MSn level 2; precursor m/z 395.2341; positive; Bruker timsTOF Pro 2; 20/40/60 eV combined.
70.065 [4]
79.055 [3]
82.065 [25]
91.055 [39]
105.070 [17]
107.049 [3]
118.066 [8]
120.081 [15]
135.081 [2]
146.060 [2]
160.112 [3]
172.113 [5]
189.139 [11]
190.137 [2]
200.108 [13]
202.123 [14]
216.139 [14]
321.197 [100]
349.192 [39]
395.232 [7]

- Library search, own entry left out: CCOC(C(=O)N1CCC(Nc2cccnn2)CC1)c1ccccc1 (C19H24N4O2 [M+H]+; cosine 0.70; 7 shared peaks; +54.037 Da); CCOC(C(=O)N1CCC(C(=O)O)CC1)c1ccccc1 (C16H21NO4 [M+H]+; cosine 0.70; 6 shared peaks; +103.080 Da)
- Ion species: [M+H]+
- Which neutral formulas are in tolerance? C24H30N2O3 (+3.0 ppm), C17H35FN4OS2 (+8.1 ppm), C22H29F3N2O (+9.2 ppm), C19H39O4PS (-9.8 ppm); 53 CHNOPSFCl formulas within 10 ppm
- Proposed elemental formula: C24H30N2O3
- Peak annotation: 349.192 C22H25N2O2+, 321.197 C21H25N2O+, 216.139 C14H18NO+, 202.123 C13H16NO+, 120.081 C8H10N+, 105.070 C8H9+, 91.055 C7H7+, 82.065 C5H8N+
- Any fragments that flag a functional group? 91.055 = benzyl/tropylium
- Best-matching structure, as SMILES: CCOC(C(=O)N1CCC(NC(=O)CCc2ccccc2)CC1)c1ccccc1
